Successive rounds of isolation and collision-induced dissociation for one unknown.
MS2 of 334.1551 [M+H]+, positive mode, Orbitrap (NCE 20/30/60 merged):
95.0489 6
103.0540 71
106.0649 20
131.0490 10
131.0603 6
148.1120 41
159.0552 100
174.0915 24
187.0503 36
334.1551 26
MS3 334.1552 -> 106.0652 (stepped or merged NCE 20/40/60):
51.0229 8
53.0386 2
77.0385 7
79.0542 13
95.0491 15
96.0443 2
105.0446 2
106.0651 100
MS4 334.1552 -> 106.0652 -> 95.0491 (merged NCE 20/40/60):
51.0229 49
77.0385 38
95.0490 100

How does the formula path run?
C20H20N3O2+ -(C13H12N2O2)-> C7H8N+
Give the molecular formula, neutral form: C20H19N3O2
Tentative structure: CC1Cc2ccccc2N(C(=O)Cc2n[nH]c(=O)c3ccccc23)C1
